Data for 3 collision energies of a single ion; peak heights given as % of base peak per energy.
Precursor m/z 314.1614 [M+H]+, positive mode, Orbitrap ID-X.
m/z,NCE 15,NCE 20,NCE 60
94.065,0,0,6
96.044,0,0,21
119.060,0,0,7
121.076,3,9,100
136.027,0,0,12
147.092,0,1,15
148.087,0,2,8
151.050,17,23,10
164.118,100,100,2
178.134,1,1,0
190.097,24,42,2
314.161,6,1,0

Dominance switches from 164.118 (C9H14N3+) to 121.076 (C7H9N2+) across the collision energy range.
Proposed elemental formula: C16H19N5O2. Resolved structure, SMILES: COc1ncccc1NC(=O)N1CCN(c2ccccn2)CC1.
